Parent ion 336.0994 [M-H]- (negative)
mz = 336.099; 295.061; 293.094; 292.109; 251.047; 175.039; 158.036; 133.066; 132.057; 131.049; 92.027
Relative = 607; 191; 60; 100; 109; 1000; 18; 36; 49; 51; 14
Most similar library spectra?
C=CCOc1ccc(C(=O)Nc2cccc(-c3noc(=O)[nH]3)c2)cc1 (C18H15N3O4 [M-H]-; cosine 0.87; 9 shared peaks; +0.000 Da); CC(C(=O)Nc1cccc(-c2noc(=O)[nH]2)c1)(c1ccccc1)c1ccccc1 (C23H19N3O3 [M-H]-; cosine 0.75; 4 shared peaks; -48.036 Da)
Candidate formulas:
C18H15N3O4 (+1.2 ppm), C18H18ClF2NO (+6.5 ppm), C8H16ClF4N7O (+7.6 ppm); 69 CHNOPSFCl formulas within 10 ppm
Best-fit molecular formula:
C18H15N3O4
Loss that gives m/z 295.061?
C3H5
Structure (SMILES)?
C=CCOc1ccc(C(=O)Nc2ccc(-c3noc(=O)[nH]3)cc2)cc1
Any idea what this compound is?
N-[4-(5-oxo-4,5-dihydro-1,2,4-oxadiazol-3-yl)phenyl]-4-(prop-2-en-1-yloxy)benzamide
Instrument:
Bruker timsTOF Pro 2
CE:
20/40/60 eV combined
Collision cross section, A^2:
190.3
